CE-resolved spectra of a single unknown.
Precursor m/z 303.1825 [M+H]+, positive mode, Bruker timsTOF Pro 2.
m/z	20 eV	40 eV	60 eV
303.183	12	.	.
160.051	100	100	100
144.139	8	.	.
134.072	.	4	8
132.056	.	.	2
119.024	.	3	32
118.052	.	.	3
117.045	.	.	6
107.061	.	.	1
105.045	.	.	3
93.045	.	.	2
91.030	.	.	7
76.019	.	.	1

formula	C16H22N4O2
smiles	C(CC1CCCCC1O)NC(=O)Nc1ccc2nccn2c1
